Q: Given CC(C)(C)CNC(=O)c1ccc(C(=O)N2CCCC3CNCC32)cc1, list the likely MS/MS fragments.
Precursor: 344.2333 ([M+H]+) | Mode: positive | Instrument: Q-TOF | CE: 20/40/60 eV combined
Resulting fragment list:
103.019:0.05; 104.026:0.07; 105.058:0.07; 106.066:0.03; 134.061:0.05; 218.119:0.89; 344.235:1.00
CCS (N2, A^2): 201.1
